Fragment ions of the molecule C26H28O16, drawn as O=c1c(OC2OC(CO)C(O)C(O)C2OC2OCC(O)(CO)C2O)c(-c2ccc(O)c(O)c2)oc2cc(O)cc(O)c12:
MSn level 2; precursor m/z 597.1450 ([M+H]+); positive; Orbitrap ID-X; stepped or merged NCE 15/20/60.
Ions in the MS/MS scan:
#m/z Intensität
465.1027 3.4
303.0502 100.0
257.0447 4.3
229.0500 5.5
165.0186 3.0
153.0184 3.8
137.0235 3.3
133.0492 9.2
115.0386 7.1
97.0283 3.4
87.0438 2.3
85.0284 5.1
69.0335 6.7
57.0336 3.0
